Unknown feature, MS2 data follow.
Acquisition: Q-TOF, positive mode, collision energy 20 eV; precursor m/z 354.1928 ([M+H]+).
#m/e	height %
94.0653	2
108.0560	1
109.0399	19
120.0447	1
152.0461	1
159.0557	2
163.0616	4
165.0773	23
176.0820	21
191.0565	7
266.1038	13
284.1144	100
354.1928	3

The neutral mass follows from [M+H]+ as 354.1928 - 1.0073 = 353.1855 Da.
Of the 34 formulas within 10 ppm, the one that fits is C19H23N5O2 (+1.0 ppm, RDBE 11).
What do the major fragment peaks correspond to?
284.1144 C14H14N5O2+, loss of C5H10
266.1038 C14H12N5O+, loss of C5H12O
191.0565 C8H7N4O2+, loss of C11H17N
176.0820 C9H10N3O+, loss of C10H14N2O
165.0773 C7H9N4O+, loss of C12H15NO
163.0616 C7H7N4O+, loss of C12H17NO
Which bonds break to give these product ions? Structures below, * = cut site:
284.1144 *n1nc(C)cc1-c1nc(CC(=O)Nc2ccccc2)no1
191.0565 *C(=O)Cc1noc(-c2cc(C)nn2*)n1
165.0773 *Cc1noc(-c2cc(C)nn2*)n1
163.0616 *Cc1noc(-c2cc(C)nn2*)n1
Taken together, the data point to C(C)C(CC)n1nc(C)cc1-c1nc(CC(=O)Nc2ccccc2)no1 (C19H23N5O2).
